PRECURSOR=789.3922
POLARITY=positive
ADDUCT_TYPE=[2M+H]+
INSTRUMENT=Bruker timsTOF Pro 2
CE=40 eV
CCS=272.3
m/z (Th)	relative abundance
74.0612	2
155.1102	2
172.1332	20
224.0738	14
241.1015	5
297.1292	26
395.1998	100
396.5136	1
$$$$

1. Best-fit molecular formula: C20H30N2O4S
2. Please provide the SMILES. CC(NC1CCOC2(CCOCC2)C1)c1cccc(N2CCCS2(=O)=O)c1
3. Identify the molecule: 2-{3-[1-({1,9-dioxaspiro[5.5]undecan-4-yl}amino)ethyl]phenyl}-1lambda6,2-thiazolidine-1,1-dione
